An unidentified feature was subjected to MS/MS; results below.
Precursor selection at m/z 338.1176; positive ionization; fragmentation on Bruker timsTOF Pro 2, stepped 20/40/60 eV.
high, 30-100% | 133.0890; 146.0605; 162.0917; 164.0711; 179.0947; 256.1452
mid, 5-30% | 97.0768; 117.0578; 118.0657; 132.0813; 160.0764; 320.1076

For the [M+H]+ case the neutral comes to 338.1176 - 1.0073 = 337.1103 Da.
There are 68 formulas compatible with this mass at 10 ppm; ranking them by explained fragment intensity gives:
C15H17ClFN5O -0.7 ppm, 100%
C15H19N3O4S +2.1 ppm, 100%
C9H20N7O3PS +5.1 ppm, 100%
The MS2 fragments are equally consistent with C15H19N3O4S and with C15H17ClFN5O; C15H19N3O4S is the formula (+2.1 ppm, RDBE 8).
Working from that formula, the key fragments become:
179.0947 C10H13NO2+, loss of C5H7N2O2S
164.0711 C9H10NO2+, loss of C6H10N2O2S
162.0917 C10H12NO+, loss of C5H8N2O3S
146.0605 C9H8NO+, loss of C6H12N2O3S
133.0890 C9H11N+, loss of C6H9N2O4S
132.0813 C9H10N+, loss of C6H10N2O4S
118.0657 C8H8N+, loss of C7H12N2O4S
117.0578 C8H7N+, loss of C7H13N2O4S
97.0768 C5H9N2+, loss of C10H11NO4S
The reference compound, n1cc(C)c(S(=O)(=O)Nc2c(C(=O)O)cccc2C(C)C)n1C, has the formula C15H19N3O4S.
